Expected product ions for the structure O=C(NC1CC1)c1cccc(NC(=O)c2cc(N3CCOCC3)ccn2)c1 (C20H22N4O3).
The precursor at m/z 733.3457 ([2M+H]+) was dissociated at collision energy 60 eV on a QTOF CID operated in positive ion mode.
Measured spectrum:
mass             rel. int. (%)
=================================
159.0906         25
161.0711         5
163.0875         24
310.1203         100
349.1666         7
367.1746         37
